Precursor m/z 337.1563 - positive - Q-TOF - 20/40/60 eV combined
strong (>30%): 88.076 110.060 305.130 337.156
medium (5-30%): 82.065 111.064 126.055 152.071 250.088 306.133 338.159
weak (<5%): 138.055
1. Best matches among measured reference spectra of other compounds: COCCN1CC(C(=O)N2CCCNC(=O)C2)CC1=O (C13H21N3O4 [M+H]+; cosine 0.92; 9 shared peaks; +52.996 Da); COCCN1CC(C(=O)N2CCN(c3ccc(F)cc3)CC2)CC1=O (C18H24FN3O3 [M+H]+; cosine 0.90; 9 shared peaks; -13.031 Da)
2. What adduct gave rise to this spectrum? [M+H]+
3. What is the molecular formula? C17H21FN2O4
4. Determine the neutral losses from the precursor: CH4O (methanol) to 305.130
5. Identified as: 4-(9-fluoro-2,3,4,5-tetrahydro-1,4-benzoxazepine-4-carbonyl)-1-(2-methoxyethyl)pyrrolidin-2-one
6. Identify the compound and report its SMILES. COCCN1CC(C(=O)N2CCOc3c(F)cccc3C2)CC1=O
